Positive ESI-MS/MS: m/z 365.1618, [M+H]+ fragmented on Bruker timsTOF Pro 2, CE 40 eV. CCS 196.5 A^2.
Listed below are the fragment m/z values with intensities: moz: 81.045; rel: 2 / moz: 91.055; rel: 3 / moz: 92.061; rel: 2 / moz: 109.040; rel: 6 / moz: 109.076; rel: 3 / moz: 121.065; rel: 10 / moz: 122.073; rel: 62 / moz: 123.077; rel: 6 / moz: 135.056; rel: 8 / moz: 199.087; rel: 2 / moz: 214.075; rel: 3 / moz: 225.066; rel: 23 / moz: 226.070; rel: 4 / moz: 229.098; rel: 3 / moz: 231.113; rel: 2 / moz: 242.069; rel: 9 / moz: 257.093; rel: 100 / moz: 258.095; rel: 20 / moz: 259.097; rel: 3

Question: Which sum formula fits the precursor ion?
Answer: C20H21N4O3+
Question: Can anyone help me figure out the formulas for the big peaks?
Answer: 257.093 C14H13N2O3+; 225.066 C13H9N2O2+; 122.073 C6H8N3+
Question: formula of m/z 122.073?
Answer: C6H8N3+
Question: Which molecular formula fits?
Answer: C20H20N4O3
Question: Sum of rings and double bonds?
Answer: 13
Question: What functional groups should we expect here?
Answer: methoxy, urea, benzene ring, pyridine
Question: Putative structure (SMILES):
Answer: COc1cc(C)ccc1Oc1ccc(NC(=O)NCc2cccnc2)cn1
